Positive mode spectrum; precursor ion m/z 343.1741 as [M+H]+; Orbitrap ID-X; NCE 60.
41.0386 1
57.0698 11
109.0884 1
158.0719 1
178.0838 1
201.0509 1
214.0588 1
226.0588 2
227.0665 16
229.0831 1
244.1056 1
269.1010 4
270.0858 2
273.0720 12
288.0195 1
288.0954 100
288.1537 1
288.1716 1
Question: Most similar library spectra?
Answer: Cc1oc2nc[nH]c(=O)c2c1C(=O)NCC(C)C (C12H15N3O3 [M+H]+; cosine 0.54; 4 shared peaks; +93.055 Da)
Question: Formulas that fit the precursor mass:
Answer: C16H21F3N4O (+0.2 ppm), C19H20F2N4 (+3.6 ppm), C14H26F3N2O2P (-4.6 ppm); 26 CHNOPSFCl formulas within 5 ppm
Question: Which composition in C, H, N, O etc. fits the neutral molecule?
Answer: C16H21F3N4O
Question: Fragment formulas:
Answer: 269.1010 C12H12F3N4+, 57.0698 C4H9+
Question: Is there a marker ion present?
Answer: 57.0698 = butyl cation
Question: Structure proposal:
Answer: CC(C)CNC(=O)c1cc2nc(C(C)(C)C)cc(C(F)(F)F)n2n1
